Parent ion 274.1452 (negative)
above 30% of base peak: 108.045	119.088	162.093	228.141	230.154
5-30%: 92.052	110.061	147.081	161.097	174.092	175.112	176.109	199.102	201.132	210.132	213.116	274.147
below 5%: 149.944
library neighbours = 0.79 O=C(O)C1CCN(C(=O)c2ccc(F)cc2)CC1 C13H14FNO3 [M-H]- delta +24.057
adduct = [M-H]-
candidate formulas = C16H21NO3 (+1.2 ppm), C9H21N7OS (-1.3 ppm), C11H22ClN5O (+4.3 ppm), C11H21F4NO2 (+5.9 ppm), C9H18FN7O2 (+6.8 ppm); 9 CHNOPSFCl formulas within 10 ppm
formula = C16H21NO3
fragments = 230.154 C15H20NO-, 228.141 C15H18NO-, 176.109 C11H14NO-, 174.092 C11H12NO-, 162.093 C10H12NO-, 119.088 C9H11-, 110.061 C6H8NO-, 108.045 C6H6NO-
smiles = CC(C)c1cccc(C(=O)N2CCC(C(=O)O)CC2)c1
instrument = Bruker timsTOF Pro 2
collision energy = 40 eV
ccs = 188.7
